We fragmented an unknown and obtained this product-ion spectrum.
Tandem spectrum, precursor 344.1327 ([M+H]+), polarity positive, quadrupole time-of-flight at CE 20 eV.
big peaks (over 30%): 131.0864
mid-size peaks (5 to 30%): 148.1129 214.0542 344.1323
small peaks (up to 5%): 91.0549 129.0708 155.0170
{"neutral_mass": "343.1242", "precursor_ion": "C19H22NO3S+", "diagnostic_ions": "91.0549 = benzyl/tropylium", "formula": "C19H21NO3S", "rdbe": "10", "groups": "amide, sulfone, benzene ring", "smiles": "Cc1cccc(S(=O)(=O)CC(=O)NC(c2ccccc2)C2CC2)c1"}
